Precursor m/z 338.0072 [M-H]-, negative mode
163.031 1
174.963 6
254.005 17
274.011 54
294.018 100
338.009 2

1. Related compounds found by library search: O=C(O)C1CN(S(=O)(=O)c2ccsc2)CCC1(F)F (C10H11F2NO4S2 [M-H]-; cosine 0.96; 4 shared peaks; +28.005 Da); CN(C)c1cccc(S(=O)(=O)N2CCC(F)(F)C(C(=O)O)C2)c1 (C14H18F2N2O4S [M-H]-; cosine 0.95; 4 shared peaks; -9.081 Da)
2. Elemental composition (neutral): C12H12ClF2NO4S
3. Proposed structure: O=C(O)C1CN(S(=O)(=O)c2cccc(Cl)c2)CCC1(F)F
4. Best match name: 1-(3-chlorobenzenesulfonyl)-4,4-difluoropiperidine-3-carboxylic acid
5. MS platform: Bruker timsTOF Pro 2
6. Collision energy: 20 eV
7. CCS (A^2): 164.2
